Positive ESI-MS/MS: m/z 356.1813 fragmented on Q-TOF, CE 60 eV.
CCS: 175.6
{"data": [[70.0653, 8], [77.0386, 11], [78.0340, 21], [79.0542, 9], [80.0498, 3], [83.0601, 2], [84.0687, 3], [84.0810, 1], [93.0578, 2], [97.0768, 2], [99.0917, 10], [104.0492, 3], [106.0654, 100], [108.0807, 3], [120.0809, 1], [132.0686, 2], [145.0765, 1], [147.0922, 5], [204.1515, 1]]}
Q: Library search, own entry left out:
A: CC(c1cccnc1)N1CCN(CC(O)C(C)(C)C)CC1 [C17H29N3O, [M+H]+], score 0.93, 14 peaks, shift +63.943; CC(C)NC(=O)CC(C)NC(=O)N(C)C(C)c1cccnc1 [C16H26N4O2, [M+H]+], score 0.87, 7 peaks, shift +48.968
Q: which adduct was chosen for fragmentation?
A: [M+H]+
Q: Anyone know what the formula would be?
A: C15H20F3N7
Q: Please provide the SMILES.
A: CC(c1cccnc1)N1CCN(Cc2nnnn2CC(F)(F)F)CC1
Q: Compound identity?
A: 1-[1-(pyridin-3-yl)ethyl]-4-{[1-(2,2,2-trifluoroethyl)-1H-1,2,3,4-tetrazol-5-yl]methyl}piperazine
